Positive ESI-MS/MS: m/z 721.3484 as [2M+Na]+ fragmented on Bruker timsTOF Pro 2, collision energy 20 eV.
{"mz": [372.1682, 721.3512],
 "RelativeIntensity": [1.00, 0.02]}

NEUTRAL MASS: 349.1790
FORMULA: C21H23N3O2
